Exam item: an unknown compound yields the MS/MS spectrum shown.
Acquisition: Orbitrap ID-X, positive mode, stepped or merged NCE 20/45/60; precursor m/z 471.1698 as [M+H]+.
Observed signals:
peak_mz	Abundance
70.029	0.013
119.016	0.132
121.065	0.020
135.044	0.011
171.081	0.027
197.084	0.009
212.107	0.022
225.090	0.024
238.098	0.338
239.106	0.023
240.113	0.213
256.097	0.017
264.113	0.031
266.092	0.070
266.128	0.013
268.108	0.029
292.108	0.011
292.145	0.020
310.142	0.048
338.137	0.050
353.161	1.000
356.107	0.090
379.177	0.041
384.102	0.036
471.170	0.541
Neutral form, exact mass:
470.1624
Report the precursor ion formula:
C23H27N4O5S+
Which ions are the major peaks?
384.102 C19H18N3O4S+, 379.177 C21H23N4O3+, 356.107 C18H18N3O3S+, 353.161 C19H21N4O3+, 266.092 C15H12N3O2+, 240.113 C14H14N3O+, 238.098 C14H12N3O+, 119.016 C4H7O2S+
Note: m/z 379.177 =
C21H23N4O3+
Which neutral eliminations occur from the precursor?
C4H9NO (morpholine) to 384.102
Empirical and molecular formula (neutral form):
C23H26N4O5S
Calculate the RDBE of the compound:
13
Functional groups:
amide; methoxy; benzene ring; pyridine; morpholine; pyrazole
Report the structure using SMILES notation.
COc1ccc(-c2cc(C(=O)N3CCOCC3)c3c(C)nn(C4CCS(=O)(=O)C4)c3n2)cc1
